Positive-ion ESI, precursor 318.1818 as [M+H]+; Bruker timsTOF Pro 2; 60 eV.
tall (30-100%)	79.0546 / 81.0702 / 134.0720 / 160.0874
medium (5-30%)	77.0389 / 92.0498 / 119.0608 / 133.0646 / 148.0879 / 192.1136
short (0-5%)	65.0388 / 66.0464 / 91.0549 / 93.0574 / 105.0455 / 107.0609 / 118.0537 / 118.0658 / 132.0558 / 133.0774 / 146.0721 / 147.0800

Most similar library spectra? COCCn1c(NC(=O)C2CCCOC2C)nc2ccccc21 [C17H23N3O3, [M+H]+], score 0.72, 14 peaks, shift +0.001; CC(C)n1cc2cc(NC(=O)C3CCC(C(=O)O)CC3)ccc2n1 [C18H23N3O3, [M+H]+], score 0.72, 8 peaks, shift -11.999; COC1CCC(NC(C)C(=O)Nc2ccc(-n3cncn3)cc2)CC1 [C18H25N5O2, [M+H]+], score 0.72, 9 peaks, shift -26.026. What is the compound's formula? C17H23N3O3. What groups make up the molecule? amide, alcohol, methoxy, benzene ring, imidazole. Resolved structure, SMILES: c1ccc2nc(NC(=O)C3CCC(O)CC3)n(CCOC)c2c1. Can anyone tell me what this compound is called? 4-hydroxy-N-[1-(2-methoxyethyl)-1H-1,3-benzodiazol-2-yl]cyclohexane-1-carboxamide.
